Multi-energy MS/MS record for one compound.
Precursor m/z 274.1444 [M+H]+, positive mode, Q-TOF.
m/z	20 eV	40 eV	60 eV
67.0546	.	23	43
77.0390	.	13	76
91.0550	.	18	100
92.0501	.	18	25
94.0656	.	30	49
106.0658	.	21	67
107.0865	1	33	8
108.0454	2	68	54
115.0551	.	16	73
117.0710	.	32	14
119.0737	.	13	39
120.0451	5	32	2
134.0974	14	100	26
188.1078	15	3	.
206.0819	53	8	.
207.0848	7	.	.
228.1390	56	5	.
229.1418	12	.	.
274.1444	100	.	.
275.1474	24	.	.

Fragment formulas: 228.1390 C15H18NO+, 206.0819 C11H12NO3+, 188.1078 C12H14NO+, 134.0974 C9H12N+, 120.0451 C7H6NO+, 119.0737 C8H9N+, 117.0710 C9H9+, 115.0551 C9H7+. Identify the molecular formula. C16H19NO3. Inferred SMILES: CC(C)(C(=O)O)c1ccc(NC(=O)C2CC=CC2)cc1.
